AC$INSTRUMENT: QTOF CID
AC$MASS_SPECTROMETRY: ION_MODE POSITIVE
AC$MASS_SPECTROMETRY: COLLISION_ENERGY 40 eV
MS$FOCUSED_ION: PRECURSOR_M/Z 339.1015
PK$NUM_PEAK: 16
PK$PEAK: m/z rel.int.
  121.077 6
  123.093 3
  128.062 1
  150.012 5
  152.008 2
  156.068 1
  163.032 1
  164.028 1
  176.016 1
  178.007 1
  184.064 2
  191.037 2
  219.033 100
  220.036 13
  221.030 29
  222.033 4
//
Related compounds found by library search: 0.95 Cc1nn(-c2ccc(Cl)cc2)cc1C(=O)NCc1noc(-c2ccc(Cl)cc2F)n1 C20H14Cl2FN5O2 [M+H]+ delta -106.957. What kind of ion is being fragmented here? [M+H]+. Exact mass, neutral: 338.0934. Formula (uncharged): C18H15ClN4O. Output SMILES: Cc1nn(-c2ccc(Cl)cc2)cc1C(=O)N1CCc2cnccc21.
